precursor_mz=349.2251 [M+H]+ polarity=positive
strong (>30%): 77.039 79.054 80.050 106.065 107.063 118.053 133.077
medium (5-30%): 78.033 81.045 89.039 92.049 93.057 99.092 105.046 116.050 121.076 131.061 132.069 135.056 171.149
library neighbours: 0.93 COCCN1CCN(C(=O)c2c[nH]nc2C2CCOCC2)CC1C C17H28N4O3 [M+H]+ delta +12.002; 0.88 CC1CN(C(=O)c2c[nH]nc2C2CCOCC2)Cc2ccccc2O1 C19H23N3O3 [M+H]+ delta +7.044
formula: C18H28N4O3
fragments: 133.077 C8H9N2+; 118.053 C7H6N2+; 116.050 C8H6N+; 107.063 C6H7N2+; 106.065 C7H8N+; 80.050 C5H6N+; 79.054 C6H7+; 77.039 C6H5+
smiles: O=C(c1c[nH]nc1C1CCOCC1)N1CCN(CC2CCOC2)CC1
instrument: Bruker timsTOF Pro 2
collision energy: 60 eV
ccs: 190.8
